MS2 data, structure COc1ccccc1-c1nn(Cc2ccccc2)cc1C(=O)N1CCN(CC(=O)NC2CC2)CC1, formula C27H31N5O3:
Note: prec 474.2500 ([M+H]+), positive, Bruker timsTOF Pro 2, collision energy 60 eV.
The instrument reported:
strong (>30%): 91.055 [C7H7+]
medium (5-30%): 275.082 [C17H11N2O2+] 291.113 [C18H15N2O2+]
weak (<5%): 276.088
Ion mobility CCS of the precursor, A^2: 223.7
